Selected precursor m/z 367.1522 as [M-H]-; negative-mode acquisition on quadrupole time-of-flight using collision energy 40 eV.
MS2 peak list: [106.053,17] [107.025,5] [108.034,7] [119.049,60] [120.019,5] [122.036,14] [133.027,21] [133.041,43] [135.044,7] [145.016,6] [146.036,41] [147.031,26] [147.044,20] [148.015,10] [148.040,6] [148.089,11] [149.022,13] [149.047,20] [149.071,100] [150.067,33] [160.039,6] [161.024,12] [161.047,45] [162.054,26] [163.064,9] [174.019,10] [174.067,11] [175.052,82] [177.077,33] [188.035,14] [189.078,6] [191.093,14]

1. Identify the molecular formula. C18H20N6O3
2. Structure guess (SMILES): N(C(=O)CN(CC)c1ncnc2onc(C)c12)c1ccc(NC(C)=O)cc1
